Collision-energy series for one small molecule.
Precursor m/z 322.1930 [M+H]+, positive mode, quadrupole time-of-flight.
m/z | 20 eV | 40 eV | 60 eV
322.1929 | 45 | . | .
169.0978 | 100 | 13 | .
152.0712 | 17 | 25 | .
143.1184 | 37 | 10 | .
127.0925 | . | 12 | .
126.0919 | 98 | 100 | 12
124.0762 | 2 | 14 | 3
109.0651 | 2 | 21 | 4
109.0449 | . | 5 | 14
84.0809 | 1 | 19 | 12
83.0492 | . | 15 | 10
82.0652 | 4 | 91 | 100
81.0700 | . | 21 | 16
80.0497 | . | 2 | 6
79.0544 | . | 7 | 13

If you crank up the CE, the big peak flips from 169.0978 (C8H13N2O2+) to 82.0652 (C5H8N+).
{"fragments": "169.0978 C8H13N2O2+; 152.0712 C8H10NO2+; 143.1184 C7H15N2O+; 126.0919 C7H12NO+; 124.0762 C7H10NO+; 109.0651 C7H9O+; 109.0449 C7H6F+; 84.0809 C5H10N+", "formula": "C17H24FN3O2", "smiles": "C1CN(C(=O)NCCCc2cccc(F)c2)CCC1CC(N)=O"}
